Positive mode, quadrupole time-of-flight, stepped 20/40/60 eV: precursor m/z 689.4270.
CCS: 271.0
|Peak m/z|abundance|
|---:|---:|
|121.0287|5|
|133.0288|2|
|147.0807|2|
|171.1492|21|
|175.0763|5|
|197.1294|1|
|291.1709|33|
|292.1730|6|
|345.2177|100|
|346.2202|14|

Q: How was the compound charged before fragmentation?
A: [2M+H]+
Q: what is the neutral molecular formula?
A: C20H28N2O3
Q: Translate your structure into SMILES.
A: O=C(c1ccccc1OCC1CC1)N1CCN(C2CCOCC2)CC1
